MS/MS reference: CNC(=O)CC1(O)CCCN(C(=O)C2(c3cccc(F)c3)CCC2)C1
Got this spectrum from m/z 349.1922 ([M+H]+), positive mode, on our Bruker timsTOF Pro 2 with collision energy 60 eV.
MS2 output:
above 30% of base peak	109.0451 [C7H6F+]
5-30%	149.0766 [C10H10F+], 121.0453 [C8H6F+], 96.0809 [C6H10N+], 134.0531 [C9H7F+], 129.0702 [C10H9+], 101.0387 [C8H5+], 147.0605 [C10H8F+]
CCS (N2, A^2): 177.1
